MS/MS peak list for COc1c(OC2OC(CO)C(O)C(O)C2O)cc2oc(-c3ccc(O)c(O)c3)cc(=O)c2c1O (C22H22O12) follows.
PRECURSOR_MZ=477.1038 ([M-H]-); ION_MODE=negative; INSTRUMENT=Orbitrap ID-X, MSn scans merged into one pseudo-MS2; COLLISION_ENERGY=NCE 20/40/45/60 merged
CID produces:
65.003 22
82.006 11
110.001 22
133.030 55
165.991 13
199.040 35
299.019 84
300.027 100
301.035 11
313.035 41
315.051 72
477.103 12
